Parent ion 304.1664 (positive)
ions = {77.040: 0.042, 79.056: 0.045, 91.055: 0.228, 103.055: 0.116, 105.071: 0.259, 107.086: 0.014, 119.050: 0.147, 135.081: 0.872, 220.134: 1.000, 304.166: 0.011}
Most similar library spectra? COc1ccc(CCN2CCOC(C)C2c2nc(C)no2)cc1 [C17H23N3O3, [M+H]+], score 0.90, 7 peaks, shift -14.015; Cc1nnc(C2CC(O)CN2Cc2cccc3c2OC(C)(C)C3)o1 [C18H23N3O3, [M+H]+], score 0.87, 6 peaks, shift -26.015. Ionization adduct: [M+H]+. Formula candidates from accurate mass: C13H22FN3O4 (-1.0 ppm), C16H21N3O3 (+2.7 ppm), C13H25N3O3S (-8.4 ppm); 20 CHNOPSFCl formulas within 10 ppm. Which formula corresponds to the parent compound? C16H21N3O3. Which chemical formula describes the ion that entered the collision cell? C16H22N3O3+. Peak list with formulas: 220.134 C13H18NO2+; 135.081 C9H11O+; 119.050 C8H7O+; 105.071 C8H9+; 91.055 C7H7+. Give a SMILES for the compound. COCc1ccc(CN2CC(O)CC2c2nc(C)no2)cc1. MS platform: Bruker timsTOF Pro 2. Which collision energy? stepped 20/40/60 eV.
